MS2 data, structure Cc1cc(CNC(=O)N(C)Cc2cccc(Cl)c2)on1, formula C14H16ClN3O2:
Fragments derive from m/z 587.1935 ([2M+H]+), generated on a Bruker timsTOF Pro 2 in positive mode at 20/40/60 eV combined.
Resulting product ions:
intense, >30%: 294.0999
moderate, 5-30%: 125.0151
